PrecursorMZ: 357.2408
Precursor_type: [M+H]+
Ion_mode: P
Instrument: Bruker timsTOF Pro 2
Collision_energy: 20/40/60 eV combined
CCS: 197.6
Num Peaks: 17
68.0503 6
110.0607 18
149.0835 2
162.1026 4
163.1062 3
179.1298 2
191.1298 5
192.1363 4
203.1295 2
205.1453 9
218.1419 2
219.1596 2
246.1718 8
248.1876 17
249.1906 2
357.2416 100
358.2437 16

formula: C19H28N6O
smiles: Cc1noc(C)c1CN1CCN(c2ccnc(N3CCCCC3)n2)CC1
name: 4-{4-[(3,5-dimethyl-1,2-oxazol-4-yl)methyl]piperazin-1-yl}-2-(piperidin-1-yl)pyrimidine
